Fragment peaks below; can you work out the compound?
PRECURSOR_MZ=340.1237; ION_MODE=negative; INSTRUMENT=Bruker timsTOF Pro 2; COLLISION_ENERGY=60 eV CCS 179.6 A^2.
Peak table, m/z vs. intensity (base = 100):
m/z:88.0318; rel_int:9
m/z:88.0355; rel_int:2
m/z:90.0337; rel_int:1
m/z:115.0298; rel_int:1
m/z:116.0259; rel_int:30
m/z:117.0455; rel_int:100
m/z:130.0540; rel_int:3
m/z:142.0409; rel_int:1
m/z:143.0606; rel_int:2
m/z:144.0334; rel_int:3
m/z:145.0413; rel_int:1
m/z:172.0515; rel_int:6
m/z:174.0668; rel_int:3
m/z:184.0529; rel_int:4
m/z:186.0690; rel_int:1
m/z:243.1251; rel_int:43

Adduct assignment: [M-H]-
Composition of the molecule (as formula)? C17H19N5OS
What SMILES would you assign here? O=C(c1n[nH]c2ccccc12)N1CCCN(Cc2cscn2)CC1
Which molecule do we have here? 3-{4-[(1,3-thiazol-4-yl)methyl]-1,4-diazepane-1-carbonyl}-1H-indazole
